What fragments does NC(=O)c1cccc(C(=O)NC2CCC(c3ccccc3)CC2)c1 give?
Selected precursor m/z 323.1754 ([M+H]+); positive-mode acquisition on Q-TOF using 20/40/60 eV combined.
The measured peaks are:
"323.1761","65"
"165.0665","100"
"148.0400","35"
"122.0605","14"
"105.0341","13"
"91.0547","79"
"79.0545","11"
CCS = 191.8
